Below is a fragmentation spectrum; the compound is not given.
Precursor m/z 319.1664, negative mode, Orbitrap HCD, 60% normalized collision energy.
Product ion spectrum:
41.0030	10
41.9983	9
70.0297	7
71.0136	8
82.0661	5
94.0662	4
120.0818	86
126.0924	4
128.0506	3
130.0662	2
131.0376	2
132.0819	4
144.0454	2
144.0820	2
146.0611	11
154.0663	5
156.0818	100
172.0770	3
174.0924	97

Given [M-H]-, one obtains M = 319.1664 + 1.0073 = 320.1737 Da.
How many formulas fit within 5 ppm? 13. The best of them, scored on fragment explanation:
C17H24N2O4 +0.2 ppm, 100%
C18H20N6 -4.0 ppm, 58%
C18H25FN2S +4.5 ppm, 58%
A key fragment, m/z 174.0924, matches C11H12NO- derived from C17H24N2O4 and has no counterpart in C18H20N6.
Going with C17H24N2O4 here - most fragments fit it, +0.2 ppm off, RDBE 7.
Explained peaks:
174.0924 C11H12NO-, loss of C6H11NO3
156.0818 C11H10N-, loss of C6H13NO4
154.0663 C11H8N-, loss of C6H15NO4
146.0611 C9H8NO-, loss of C8H15NO3
120.0818 C8H10N-, loss of C9H13NO4
71.0136 C3H3O2-, loss of C14H20N2O2
70.0297 C3H4NO-, loss of C14H19NO3
41.9983 CNO-, loss of C16H23NO3; cyanate
41.0030 C2HO-, loss of C15H22N2O3
Substructure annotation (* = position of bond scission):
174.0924 *C(*)CC(=O)Nc1ccccc1CC
146.0611 *C(=O)Nc1ccccc1CC
120.0818 *Nc1ccccc1CC
71.0136 *CC(*)C(=O)O
The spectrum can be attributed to 4-(2-ethylanilino)-4-oxo-2-(oxolan-2-ylmethylamino)butanoic acid, C17H24N2O4, CCc1ccccc1NC(=O)CC(NCC1CCCO1)C(=O)O.
